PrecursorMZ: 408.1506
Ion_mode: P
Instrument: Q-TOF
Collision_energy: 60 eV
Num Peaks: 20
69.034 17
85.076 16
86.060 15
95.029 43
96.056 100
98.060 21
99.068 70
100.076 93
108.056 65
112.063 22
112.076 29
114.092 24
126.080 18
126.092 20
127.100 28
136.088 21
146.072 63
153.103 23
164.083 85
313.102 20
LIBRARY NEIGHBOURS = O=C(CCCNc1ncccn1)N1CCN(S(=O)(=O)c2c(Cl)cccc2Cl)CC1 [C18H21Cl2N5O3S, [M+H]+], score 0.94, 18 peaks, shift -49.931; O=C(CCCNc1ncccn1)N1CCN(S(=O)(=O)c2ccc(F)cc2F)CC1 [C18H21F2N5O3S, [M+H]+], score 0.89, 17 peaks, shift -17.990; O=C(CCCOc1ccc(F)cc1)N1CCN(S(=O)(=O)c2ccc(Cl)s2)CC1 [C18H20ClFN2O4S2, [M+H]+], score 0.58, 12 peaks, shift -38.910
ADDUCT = [M+H]+
NEUTRAL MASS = 407.1427
FORMULA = C18H22FN5O3S
GROUPS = amide; sulfonamide; benzene ring; piperazine; pyrimidine; aryl fluoride
SMILES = O=C(CCCNc1ncccn1)N1CCN(S(=O)(=O)c2cccc(F)c2)CC1
